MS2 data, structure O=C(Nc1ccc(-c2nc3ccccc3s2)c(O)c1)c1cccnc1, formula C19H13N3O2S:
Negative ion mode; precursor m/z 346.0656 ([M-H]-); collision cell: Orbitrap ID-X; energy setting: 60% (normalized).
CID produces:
big peaks (>30%): 145.0402 / 267.0233 [C14H7N2O2S-]. mid-size peaks (5-30%): 41.9980 [CNO-] / 103.0297 [C6H3N2-] / 174.0013 / 198.0379 [C12H8NS-] / 199.0333 / 223.0332 [C13H7N2S-] / 224.0176 [C13H6NOS-] / 303.0582 / 304.0555 / 346.0665 [C19H12N3O2S-].
